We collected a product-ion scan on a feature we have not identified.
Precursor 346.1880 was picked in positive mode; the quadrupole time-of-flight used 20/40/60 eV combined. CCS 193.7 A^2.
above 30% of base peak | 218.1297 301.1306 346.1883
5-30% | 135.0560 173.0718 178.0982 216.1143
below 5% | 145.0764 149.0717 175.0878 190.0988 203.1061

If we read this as [M+H]+, the neutral should be 346.1880 - 1.0073 = 345.1807 Da.
Mass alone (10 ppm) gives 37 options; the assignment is C17H23N5O3, error +1.8 ppm, RDBE 9.
With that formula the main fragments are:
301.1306 C15H17N4O3+, loss of dimethylamine or ethylamine (C2H7N)
218.1297 C12H16N3O+, loss of C5H8N2O2
216.1143 C12H14N3O+, loss of C5H10N2O2
178.0982 C9H12N3O+, loss of C8H12N2O2
173.0718 C10H9N2O+, loss of C7H15N3O2
The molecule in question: 6-[(3R,4R)-3-[(1-ethyl-1H-pyrazol-4-yl)oxy]-4-hydroxypyrrolidin-1-yl]-N,N-dimethylpyridine-3-carboxamide (C17H23N5O3), SMILES C1C(Oc2cnn(CC)c2)C(O)CN1c1ccc(C(=O)N(C)C)cn1.
